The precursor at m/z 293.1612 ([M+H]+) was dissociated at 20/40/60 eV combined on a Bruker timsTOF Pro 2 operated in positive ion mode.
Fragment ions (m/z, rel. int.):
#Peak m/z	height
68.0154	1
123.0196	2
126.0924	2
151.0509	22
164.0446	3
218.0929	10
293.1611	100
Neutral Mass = 292.1535
Precursor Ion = C14H21N4O3+
Fragments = 218.0929 C11H12N3O2+; 164.0446 C7H6N3O2+; 151.0509 C7H7N2O2+
Formula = C14H20N4O3
Smiles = CN1CCOC2CN(C(=O)c3cc4n(n3)CCCO4)CC21
